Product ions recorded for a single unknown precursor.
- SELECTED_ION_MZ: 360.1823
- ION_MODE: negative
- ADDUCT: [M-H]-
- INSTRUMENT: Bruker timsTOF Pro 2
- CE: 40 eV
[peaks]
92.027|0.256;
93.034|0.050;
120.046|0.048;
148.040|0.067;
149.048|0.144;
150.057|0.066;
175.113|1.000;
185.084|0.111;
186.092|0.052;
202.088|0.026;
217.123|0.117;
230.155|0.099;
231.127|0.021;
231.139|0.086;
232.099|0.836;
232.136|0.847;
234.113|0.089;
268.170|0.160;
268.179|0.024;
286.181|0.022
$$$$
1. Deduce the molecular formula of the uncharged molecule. C20H27NO5
2. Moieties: carboxylic acid; amide; benzene ring
3. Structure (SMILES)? O=C(O)CN(C(=O)c1cccc(OC2CCCCC2)c1)C1CCOCC1
